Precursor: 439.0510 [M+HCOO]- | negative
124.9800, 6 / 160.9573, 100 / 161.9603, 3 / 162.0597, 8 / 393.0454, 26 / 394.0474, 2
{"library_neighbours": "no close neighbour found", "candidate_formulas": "C15H20Cl2N2O4S (+1.8 ppm), C17H5F3N8O (-2.7 ppm), C12H11N8O6P (-2.8 ppm); 225 CHNOPSFCl formulas within 10 ppm", "formula": "C15H20Cl2N2O4S", "fragments": "393.0454 C15H19Cl2N2O4S-; 162.0597 C6H12NO2S-; 160.9573 C6H3Cl2O-; 124.9800 C6H2ClO-", "rdbe": "6", "smiles": "Clc1cc(OCCNC(=O)N2CCC(C)S(=O)(=O)CC2)ccc1Cl", "instrument": "Bruker timsTOF Pro 2", "collision_energy": "20/40/60 eV combined", "ccs": "196.8"}
